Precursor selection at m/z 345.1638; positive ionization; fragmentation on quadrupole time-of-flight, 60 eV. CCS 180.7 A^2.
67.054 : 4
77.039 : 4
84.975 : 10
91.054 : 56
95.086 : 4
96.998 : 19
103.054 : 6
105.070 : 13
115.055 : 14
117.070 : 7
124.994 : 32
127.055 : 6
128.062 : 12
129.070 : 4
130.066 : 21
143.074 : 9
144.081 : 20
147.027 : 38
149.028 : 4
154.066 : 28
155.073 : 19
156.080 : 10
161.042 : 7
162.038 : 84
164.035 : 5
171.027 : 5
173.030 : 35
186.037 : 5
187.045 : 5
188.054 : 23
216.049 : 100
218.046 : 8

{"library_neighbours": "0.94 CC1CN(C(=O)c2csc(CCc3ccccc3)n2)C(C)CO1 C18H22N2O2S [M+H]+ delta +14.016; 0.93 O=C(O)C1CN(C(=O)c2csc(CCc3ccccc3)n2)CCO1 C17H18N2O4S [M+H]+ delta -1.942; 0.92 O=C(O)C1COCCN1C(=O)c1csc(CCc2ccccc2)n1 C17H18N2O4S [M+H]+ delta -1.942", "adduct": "[M+H]+", "candidate_formulas": "C19H24N2O2S (+2.0 ppm), C16H28ClF3S (+3.7 ppm), C12H27ClFN4O2P (+6.1 ppm), C15H30ClFO3S (-6.7 ppm), C12H24F3N4O2P (-6.9 ppm); 64 CHNOPSFCl formulas within 10 ppm", "formula": "C19H24N2O2S", "rdbe": "9", "smiles": "CCC(NC(=O)c1csc(CCc2ccccc2)n1)C1CCOC1"}
